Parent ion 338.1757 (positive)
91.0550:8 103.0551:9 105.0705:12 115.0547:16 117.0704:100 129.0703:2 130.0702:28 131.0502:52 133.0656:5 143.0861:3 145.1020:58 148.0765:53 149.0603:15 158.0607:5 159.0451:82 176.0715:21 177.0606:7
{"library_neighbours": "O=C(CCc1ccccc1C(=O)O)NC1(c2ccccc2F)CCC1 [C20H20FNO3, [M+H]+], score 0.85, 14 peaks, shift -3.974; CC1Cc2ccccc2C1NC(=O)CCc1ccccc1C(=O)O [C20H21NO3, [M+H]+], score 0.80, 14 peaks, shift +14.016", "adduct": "[M+H]+", "neutral_mass": "337.1678", "candidate_formulas": "C13H25ClFN5O2 (+1.0 ppm), C18H24FNO4 (-1.5 ppm), C21H23NO3 (+1.9 ppm), C16H23F4NO2 (+5.7 ppm); 36 CHNOPSFCl formulas within 10 ppm", "formula": "C21H23NO3", "fragments": "176.0715 C10H10NO2+; 159.0451 C10H7O2+; 149.0603 C9H9O2+; 148.0765 C9H10NO+; 145.1020 C11H13+; 131.0502 C9H7O+; 117.0704 C9H9+; 115.0547 C9H7+", "diagnostic_ions": "91.0550 = benzyl/tropylium", "smiles": "Cc1ccccc1C1(NC(=O)CCc2ccccc2C(=O)O)CCC1", "instrument": "Bruker timsTOF Pro 2", "collision_energy": "40 eV", "ccs": "177.1"}
